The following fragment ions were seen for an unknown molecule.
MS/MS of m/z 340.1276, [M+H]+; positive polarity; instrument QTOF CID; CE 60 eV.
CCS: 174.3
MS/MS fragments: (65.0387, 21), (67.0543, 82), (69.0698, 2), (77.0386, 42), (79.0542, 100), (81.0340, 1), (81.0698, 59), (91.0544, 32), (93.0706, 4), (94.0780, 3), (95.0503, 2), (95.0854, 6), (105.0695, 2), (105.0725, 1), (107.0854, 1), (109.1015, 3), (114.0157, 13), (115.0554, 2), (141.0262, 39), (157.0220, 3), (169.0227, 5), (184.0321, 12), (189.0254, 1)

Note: [M+H]+ assumed; M = 340.1276 - 1.0073 = 339.1203 Da.
Mass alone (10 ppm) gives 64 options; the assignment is C16H16F3N3O2, error +2.5 ppm, RDBE 9.
Peak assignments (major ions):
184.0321 C7H4F2N3O+, loss of C9H13FO
81.0698 C6H9+, loss of C10H8F3N3O2
79.0542 C6H7+, loss of C10H10F3N3O2
67.0543 C5H7+, loss of C11H10F3N3O2
65.0387 C5H5+, loss of C11H12F3N3O2
This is 3-(5-{[1,1'-bi(cyclobutane)]-1-yl}-1,2,4-oxadiazol-3-yl)-6-(trifluoromethyl)-1,2-dihydropyridin-2-one (C16H16F3N3O2): O=c1[nH]c(C(F)(F)F)ccc1-c1noc(C2(C3CCC3)CCC2)n1
